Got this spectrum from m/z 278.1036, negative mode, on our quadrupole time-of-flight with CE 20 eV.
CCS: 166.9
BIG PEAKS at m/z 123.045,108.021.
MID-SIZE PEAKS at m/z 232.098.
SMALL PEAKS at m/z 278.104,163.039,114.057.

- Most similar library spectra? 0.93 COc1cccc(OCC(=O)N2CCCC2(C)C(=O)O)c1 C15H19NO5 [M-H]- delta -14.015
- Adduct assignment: [M-H]-
- Exact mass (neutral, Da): 279.1107
- Which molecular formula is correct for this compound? C14H17NO5
- Peak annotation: 232.098 C13H14NO3-; 163.039 C9H7O3-; 123.045 C7H7O2-; 108.021 C6H4O2-
- NEUTRAL_LOSSES: CH2O2 (formic acid (or H2O + CO)) to 232.098
- Elucidated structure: COc1ccccc1OCC(=O)N1CCCC1C(=O)O
